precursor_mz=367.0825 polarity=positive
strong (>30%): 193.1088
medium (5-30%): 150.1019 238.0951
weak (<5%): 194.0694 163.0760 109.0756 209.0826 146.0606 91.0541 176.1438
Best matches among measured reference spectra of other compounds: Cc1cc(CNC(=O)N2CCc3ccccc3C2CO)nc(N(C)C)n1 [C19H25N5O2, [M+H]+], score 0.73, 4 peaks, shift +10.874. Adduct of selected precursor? [M+Na]+. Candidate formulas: C18H17ClN2O3 (+1.5 ppm), C14H15F3N4OS (+4.1 ppm), C11H22ClFN4OS2 (+7.3 ppm); 92 CHNOPSFCl formulas within 10 ppm. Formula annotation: C18H17ClN2O3. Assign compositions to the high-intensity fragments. 193.1088 C11H15NO2+. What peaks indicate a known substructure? 91.0541 = benzyl/tropylium. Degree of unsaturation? 11. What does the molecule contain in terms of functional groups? amide, benzene ring, aryl chloride. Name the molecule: 1-[2-(2-chlorophenoxy)acetyl]-1,2,3,4-tetrahydroquinoline-5-carboxamide. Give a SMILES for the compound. NC(=O)c1cccc2c1CCCN2C(=O)COc1ccccc1Cl. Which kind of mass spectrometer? Bruker timsTOF Pro 2. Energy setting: 40 eV. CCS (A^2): 189.6.
